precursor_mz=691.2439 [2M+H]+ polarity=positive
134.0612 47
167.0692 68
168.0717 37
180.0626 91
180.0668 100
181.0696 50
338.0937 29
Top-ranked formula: C19H17F2NO3
Enter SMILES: O=C(O)Cc1cccc(C(=O)NC2(c3c(F)cccc3F)CCC2)c1
Instrument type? Bruker timsTOF Pro 2
Collision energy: 60 eV
CCS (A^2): 255.7
